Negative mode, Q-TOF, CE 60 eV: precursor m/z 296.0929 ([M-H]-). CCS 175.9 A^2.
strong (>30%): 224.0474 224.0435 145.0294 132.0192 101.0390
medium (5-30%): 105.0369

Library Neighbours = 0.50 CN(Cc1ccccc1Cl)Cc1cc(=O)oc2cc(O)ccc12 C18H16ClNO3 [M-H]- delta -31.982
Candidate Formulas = C17H15NO4 (+0.2 ppm), C12H18F3NO2S (-2.9 ppm), C12H15F4NO3 (+4.6 ppm), C10H12FN7O3 (+5.4 ppm), C7H14ClF2N9 (-9.1 ppm); 38 CHNOPSFCl formulas within 10 ppm
Formula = C17H15NO4
Fragments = 145.0294 C9H5O2-, 101.0390 C8H5-
Smiles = Cc1ccc(C(C)NC(=O)c2cc(=O)c3ccccc3o2)o1
Name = N-[1-(5-methylfuran-2-yl)ethyl]-4-oxo-4H-chromene-2-carboxamide
